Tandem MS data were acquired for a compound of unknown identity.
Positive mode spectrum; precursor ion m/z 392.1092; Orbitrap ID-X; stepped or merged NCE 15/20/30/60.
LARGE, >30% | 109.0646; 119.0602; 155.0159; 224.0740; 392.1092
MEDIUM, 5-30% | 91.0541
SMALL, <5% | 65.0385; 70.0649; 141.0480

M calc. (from [M+H]+): 392.1092 - 1.0073 = 391.1019 Da
formula_candidates=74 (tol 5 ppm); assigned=C18H21N3O3S2; error=-1.3 ppm; rdbe=10
The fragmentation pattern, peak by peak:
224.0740 C11H14NO2S+, loss of C7H8N2OS
155.0159 C7H7O2S+, loss of C11H15N3OS
141.0480 C6H9N2S+, loss of C12H13NO3S
91.0541 C7H7+, loss of C11H15N3O3S2
Taken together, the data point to s1c(NC(=O)C2CCCN2S(=O)(=O)c2ccc(C)cc2)nc2c1CCC2 (C18H21N3O3S2).
